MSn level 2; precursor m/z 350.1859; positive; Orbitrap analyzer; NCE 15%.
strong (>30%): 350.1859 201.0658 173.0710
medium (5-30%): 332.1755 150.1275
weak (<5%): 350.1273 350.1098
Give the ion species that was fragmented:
[M+H]+
Composition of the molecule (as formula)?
C21H23N3O2
Which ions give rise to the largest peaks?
201.0658 C11H9N2O2+, 173.0710 C10H9N2O+, 150.1275 C10H16N+
Precursor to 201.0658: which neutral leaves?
C10H15N
Which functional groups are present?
amide, benzene ring
SMILES:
CCCCc1ccc(NC(=O)Cc2nn(C)c(=O)c3ccccc23)cc1
